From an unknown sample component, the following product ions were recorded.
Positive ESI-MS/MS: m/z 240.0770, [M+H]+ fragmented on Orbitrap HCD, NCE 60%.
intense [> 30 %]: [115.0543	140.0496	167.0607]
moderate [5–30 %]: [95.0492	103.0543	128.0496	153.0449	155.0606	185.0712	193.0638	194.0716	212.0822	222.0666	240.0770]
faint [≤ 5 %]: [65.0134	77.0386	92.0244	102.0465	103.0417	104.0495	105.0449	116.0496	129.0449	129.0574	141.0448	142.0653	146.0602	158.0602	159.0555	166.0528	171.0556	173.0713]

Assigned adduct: [M+H]+. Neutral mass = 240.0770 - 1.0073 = 239.0697 Da.
Even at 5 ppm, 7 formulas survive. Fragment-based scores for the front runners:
C5H11ClFN7O -0.2 ppm, 46%
C13H9N3O2 +1.0 ppm, 100%
C8H12F3N3S -2.8 ppm, 12%
C10H10FN3O3 -3.7 ppm, 35%
C8H10ClN7 +4.6 ppm, 13%
The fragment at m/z 193.0638 argues against C5H11ClFN7O, since only C13H9N3O2 gives a fit, namely C12H7N3+.
Given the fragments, C13H9N3O2 is the most plausible formula (+1.0 ppm; RDBE 11).
Given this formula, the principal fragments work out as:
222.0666 C13H8N3O+, loss of water (H2O)
212.0822 C12H10N3O+, loss of carbon monoxide (CO)
194.0716 C12H8N3+, loss of formic acid (or H2O + CO) (CH2O2)
193.0638 C12H7N3+, loss of CH3O2
Taken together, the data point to c1cccc(-c2ccnc3c(C(=O)O)cnn23)c1 (C13H9N3O2).
